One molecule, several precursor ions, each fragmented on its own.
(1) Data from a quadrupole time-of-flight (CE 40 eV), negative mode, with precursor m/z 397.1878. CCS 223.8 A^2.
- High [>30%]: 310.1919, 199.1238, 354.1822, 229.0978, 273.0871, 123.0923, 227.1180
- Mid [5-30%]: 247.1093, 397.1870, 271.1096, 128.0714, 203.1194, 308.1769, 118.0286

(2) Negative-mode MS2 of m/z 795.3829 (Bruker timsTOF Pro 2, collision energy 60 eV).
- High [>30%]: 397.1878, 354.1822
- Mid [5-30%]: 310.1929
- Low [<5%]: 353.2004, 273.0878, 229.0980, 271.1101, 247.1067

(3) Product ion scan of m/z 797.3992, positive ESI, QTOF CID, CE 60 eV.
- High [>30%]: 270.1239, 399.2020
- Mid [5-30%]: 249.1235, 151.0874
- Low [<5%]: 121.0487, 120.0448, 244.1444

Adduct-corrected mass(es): 398.1951 from 397.1878 as [M-H]-; 398.1951 from 795.3829 as [2M-H]-; 398.1960 from 797.3992 as [2M+H]+.
Formula: C21H26N4O4
Fragments: from the [M-H]- precursor, 273.0871 C14H13N2O4-; 247.1093 C13H15N2O3-; 229.0978 C13H13N2O2-; 227.1180 C14H15N2O-; 123.0923 C7H11N2-
Smiles: CC(C)(C)c1cc(C(=O)Nc2ccc(C(=O)N3CCC(C(=O)O)CC3)cc2)[nH]n1
